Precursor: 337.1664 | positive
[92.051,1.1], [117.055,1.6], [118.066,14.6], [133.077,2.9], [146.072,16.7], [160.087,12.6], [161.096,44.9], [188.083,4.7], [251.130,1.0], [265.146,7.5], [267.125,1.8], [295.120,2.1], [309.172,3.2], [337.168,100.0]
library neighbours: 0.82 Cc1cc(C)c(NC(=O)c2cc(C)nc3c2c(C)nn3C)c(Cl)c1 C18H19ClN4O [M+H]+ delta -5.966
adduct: [M+H]+
neutral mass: 336.1586
formula: C19H20N4O2
fragments: 309.172 C18H21N4O+; 265.146 C16H17N4+; 188.083 C10H10N3O+; 160.087 C9H10N3+; 146.072 C8H8N3+; 118.066 C8H8N+
neutral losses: CO (carbon monoxide) to 309.172
smiles: Cc1cc(C(=O)N2CC(C)Oc3ccccc32)c2c(C)nn(C)c2n1
instrument: Bruker timsTOF Pro 2
collision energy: stepped 20/40/60 eV
ccs: 180.5
